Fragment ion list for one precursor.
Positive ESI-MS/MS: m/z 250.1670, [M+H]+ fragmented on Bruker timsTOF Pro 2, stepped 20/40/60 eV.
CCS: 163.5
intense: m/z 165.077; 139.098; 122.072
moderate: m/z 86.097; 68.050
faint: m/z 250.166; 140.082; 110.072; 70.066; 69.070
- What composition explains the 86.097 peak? C5H12N+
- MolecularFormula: C12H19N5O
- Double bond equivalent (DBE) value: 6
- Common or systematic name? 1-[(3-cyclopropyl-1H-1,2,4-triazol-5-yl)methyl]-3-[(1S)-2,2-dimethylcyclopropyl]urea
- Any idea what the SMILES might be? CC1(C)CC1NC(=O)NCc1nc(C2CC2)n[nH]1
